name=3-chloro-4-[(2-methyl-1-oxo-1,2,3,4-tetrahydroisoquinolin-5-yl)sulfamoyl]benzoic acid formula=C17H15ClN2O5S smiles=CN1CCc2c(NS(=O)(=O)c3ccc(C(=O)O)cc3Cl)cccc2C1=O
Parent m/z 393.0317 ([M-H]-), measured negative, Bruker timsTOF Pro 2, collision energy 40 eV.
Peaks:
119.0137	100	C7H3O2-
154.9902	80	C7H4ClO2-
170.9852	33
218.9522	32	C7H4ClO4S-
234.0808	37
249.1044	85
285.0806	55
329.0717	54
CCS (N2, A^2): 187.1
